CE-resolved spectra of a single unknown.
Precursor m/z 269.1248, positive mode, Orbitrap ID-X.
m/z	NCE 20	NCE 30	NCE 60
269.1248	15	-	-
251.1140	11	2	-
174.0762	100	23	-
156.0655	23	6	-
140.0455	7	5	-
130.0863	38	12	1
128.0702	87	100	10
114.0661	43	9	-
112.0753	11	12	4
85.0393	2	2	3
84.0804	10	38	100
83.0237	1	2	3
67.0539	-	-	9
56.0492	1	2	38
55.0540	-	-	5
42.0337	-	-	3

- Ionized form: [M+H]+
- Peak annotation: 251.1140 C11H15N4O3+, 156.0655 C7H10NO3+, 130.0863 C6H12NO2+, 128.0702 C6H10NO2+, 114.0661 C4H8N3O+, 112.0753 C6H10NO+, 84.0804 C5H10N+, 56.0492 C3H6N+
- What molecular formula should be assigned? C11H16N4O4
- Write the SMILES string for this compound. Cc1noc(CNC(=O)N2CCCC(C(=O)O)C2)n1
